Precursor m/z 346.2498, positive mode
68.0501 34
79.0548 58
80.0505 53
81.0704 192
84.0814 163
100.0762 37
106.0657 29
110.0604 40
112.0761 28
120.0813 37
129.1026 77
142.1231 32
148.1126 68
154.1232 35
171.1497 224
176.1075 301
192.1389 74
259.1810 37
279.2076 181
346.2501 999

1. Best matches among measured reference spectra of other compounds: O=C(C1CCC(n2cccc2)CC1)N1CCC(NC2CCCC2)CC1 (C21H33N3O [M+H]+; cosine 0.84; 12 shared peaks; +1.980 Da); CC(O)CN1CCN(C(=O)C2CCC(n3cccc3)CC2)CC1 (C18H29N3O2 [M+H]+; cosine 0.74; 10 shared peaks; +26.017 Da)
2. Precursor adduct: [M+H]+
3. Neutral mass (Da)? 345.2416
4. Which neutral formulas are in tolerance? C20H31N3O2 (+2.6 ppm), C10H29F2N9O2 (+3.8 ppm), C13H28FN9O (+7.1 ppm); 14 CHNOPSFCl formulas within 10 ppm
5. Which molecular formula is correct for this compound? C20H31N3O2
6. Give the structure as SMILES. CC1CN(C(=O)C2CCC(n3cccc3)CC2)CC1N1CCOCC1
7. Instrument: Bruker timsTOF Pro 2
8. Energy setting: 20/40/60 eV combined
9. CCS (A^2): 186.1
